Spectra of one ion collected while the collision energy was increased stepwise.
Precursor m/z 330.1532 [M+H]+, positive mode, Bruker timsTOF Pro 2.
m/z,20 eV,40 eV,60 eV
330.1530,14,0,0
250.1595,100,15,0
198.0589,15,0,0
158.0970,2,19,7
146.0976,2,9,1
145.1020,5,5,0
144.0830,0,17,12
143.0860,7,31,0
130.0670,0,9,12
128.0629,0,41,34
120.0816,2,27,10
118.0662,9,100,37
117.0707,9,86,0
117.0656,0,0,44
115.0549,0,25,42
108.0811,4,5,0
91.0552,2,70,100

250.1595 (C18H20N+) dominates at low energy and 91.0552 (C7H7+) at high energy.
{"formula": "C19H23NO2S", "smiles": "CS(=O)(=O)Cc1ccccc1NCCC1CC1c1ccccc1"}
